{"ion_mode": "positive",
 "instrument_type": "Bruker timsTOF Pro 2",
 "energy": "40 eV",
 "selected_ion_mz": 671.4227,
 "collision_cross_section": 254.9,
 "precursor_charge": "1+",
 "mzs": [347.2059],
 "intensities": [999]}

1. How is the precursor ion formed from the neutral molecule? [2M+Na]+
2. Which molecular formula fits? C16H28N4O3
3. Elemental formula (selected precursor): C32H56N8NaO6+
4. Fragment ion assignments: 347.2059 C16H28N4NaO3+
